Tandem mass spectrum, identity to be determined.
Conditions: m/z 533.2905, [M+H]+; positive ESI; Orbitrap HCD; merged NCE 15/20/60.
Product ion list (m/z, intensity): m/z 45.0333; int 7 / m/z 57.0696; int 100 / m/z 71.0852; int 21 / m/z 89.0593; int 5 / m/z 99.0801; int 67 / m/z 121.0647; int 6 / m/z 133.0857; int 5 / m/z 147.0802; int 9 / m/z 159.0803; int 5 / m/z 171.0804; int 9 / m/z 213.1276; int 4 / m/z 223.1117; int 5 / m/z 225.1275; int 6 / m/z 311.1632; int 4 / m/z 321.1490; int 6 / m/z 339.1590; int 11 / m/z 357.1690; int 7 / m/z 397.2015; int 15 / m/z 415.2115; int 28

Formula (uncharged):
C30H41FO7
SMILES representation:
CC(C)(C)CC(=O)OCC(=O)C12OC(C)(C)OC1CC1C3CCC4=CC(=O)C=CC4(C)C3(F)C(O)CC12C
Chemical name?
Triamcinolone hexacetonide
